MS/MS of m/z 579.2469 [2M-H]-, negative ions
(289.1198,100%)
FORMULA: C15H18N2O4
SMILES: C1CCN(c2ccc(CC(=O)NC(C)C(=O)O)cc2)C1=O
INSTRUMENT: Bruker timsTOF Pro 2
COLLISION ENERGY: 20 eV
CCS: 226.9
